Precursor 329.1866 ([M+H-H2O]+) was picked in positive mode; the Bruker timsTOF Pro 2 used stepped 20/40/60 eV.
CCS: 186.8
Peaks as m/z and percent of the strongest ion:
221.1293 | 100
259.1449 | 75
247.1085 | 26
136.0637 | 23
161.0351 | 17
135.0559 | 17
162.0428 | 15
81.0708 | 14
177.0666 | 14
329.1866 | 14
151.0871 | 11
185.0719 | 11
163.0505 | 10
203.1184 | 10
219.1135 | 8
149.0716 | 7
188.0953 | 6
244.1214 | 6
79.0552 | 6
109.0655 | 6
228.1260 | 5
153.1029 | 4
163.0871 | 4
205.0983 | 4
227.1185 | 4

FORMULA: C19H26N2O4
SMILES: CN1C(=O)C(C)(C)COc2ccc(NC(=O)CC3(O)CCCC3)cc21
